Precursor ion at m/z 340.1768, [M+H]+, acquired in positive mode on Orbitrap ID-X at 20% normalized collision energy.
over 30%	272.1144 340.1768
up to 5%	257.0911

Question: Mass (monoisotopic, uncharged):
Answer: 339.1695
Question: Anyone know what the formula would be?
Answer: C18H21N5O2
Question: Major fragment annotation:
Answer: 272.1144 C13H14N5O2+
Question: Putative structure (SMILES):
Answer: COc1ccc(Nc2ncnc3c2ncn3C)cc1OC1CCCC1
